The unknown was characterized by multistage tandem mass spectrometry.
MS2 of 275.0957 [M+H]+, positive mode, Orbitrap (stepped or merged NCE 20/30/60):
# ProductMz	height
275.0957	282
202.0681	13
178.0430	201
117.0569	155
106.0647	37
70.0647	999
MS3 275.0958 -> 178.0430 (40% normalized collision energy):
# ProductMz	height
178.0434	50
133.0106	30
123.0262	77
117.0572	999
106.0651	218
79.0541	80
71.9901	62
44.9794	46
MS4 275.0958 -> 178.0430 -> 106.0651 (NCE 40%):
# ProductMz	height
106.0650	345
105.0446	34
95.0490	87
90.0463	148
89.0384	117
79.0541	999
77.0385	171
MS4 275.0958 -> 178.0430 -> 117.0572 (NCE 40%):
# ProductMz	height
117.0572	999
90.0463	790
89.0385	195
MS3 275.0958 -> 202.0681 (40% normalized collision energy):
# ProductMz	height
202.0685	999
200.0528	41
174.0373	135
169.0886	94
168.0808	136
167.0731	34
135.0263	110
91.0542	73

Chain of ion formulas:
C13H15N4OS+ -(C5H7NO)-> C8H8N3S+
{"formula": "C13H14N4OS", "smiles": "O=C(Nc1snnc1-c1ccccc1)C1CCCN1"}
